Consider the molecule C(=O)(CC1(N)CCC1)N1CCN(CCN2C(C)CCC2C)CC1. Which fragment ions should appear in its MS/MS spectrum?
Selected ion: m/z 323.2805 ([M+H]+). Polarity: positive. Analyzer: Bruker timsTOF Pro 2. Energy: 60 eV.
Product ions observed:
(70.0660,0.58) (C4H8N+)
(84.0812,0.29) (C5H10N+)
(96.0816,0.13) (C6H10N+)
(112.0759,0.50) (C6H10NO+)
(112.1128,0.12) (C7H14N+)
(113.1075,1.00) (C6H13N2+)
(126.1276,0.91) (C8H16N+)
(155.1177,0.32) (C8H15N2O+)
